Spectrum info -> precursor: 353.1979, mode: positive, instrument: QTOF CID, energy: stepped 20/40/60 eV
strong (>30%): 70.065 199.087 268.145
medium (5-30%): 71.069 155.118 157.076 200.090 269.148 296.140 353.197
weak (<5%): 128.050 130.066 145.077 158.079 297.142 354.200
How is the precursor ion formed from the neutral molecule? [M+H]+. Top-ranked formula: C20H24N4O2. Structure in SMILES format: C1(C(=O)NC2CC2)CCCN1C(=O)CCc1cnn(-c2ccccc2)c1.
